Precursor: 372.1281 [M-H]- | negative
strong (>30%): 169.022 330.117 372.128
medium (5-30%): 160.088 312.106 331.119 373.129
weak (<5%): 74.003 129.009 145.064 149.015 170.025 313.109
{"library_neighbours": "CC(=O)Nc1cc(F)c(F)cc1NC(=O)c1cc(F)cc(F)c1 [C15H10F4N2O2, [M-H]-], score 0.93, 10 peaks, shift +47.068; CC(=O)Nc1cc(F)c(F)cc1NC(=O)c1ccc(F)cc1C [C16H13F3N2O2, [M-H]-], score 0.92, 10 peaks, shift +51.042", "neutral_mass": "373.1350", "candidate_formulas": "C18H17F2N5O2 (+0.9 ppm), C15H18F3N5O3 (-2.1 ppm), C21H16FN5O (+4.0 ppm), C14H28ClNO6S (+7.5 ppm); 89 CHNOPSFCl formulas within 10 ppm", "formula": "C18H17F2N5O2", "smiles": "Cn1nc(C)c2c(C(=O)Nc3cc(F)c(F)cc3NC(C)=O)cc(C)nc21", "name": "N-(2-acetamido-4,5-difluorophenyl)-1,3,6-trimethyl-1H-pyrazolo[3,4-b]pyridine-4-carboxamide", "instrument": "Bruker timsTOF Pro 2", "collision_energy": "stepped 20/40/60 eV", "ccs": "188.4"}
